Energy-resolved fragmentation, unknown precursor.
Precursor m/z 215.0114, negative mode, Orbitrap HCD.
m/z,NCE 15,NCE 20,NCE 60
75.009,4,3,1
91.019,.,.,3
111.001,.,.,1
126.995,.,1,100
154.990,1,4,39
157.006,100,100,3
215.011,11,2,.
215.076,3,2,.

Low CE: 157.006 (C7H6ClO2-) most intense. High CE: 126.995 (C6H4ClO-) most intense.
Adduct	[M-H]-
Formula	C9H9ClO4
Class	Benzene and substituted derivatives / Phenoxyacetic acid derivatives
Smiles	O=C(O)COc1ccc(Cl)cc1CO
Name	Cloxyfonac
